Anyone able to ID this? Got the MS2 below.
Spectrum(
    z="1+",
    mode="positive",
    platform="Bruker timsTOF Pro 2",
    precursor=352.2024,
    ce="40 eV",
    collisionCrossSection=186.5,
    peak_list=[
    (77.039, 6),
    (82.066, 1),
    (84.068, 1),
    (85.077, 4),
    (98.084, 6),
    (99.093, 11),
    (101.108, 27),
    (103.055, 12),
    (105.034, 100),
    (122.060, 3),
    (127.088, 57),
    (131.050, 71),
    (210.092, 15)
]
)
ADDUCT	[M+H]+
FORMULA	C21H25N3O2
SMILES	C1CN(C(=O)CC(NC(=O)c2ccccc2)c2ccccc2)CCN1C
NAME	N-[3-(4-methylpiperazin-1-yl)-3-oxo-1-phenylpropyl]benzamide
